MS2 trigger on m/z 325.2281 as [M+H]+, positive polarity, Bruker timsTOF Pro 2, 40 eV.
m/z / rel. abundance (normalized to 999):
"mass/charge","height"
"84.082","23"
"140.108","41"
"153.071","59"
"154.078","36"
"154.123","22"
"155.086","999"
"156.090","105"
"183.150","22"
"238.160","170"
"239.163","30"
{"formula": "C21H28N2O", "smiles": "C(Cc1ccc2ccccc2c1)N1CCC(NC(=O)C(C)C)CC1"}
